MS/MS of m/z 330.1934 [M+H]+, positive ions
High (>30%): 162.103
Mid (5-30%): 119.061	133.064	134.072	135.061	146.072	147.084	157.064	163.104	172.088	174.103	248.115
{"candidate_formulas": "C9H25ClFN9O (+2.0 ppm), C17H23N5O2 (+2.9 ppm), C9H28ClN9S (-4.8 ppm), C12H24ClN9 (+5.5 ppm), C14H29F2NO3S (+7.6 ppm); 25 CHNOPSFCl formulas within 10 ppm", "formula": "C17H23N5O2", "smiles": "N(C(=O)COC1CCCCC1)c1ccccc1-n1nnnc1CC", "name": "2-(cyclohexyloxy)-N-[2-(5-ethyl-1H-1,2,3,4-tetrazol-1-yl)phenyl]acetamide", "instrument": "Bruker timsTOF Pro 2", "collision_energy": "stepped 20/40/60 eV", "ccs": "183.8"}
